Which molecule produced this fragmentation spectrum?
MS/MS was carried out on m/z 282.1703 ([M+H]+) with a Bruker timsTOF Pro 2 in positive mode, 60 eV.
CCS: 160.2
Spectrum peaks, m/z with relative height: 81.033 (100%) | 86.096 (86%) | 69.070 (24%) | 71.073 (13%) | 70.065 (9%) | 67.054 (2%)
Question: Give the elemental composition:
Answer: C15H23NO4
Question: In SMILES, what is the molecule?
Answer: CCOC(=O)C(C)(NC(=O)CCc1ccco1)C(C)C
